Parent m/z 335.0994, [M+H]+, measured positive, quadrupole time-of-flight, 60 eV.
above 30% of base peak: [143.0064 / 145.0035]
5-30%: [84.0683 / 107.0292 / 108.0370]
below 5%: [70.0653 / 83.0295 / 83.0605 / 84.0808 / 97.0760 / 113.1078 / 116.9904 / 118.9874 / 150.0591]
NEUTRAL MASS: 334.0918
PRECURSOR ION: C14H21ClFN2O2S+
FRAGMENTS: 143.0064 C7H5ClF+; 108.0370 C7H5F+; 107.0292 C7H4F+; 84.0683 C4H8N2+; 83.0605 C4H7N2+
FORMULA: C14H20ClFN2O2S
RDBE: 5
GROUPS: sulfone; tertiary amine; benzene ring; piperazine; aryl fluoride; aryl chloride
SMILES: c1(CN2CCN(CCS(C)(=O)=O)CC2)ccc(F)cc1Cl
NAME: 1-[(2-chloro-4-fluorophenyl)methyl]-4-(2-methanesulfonylethyl)piperazine
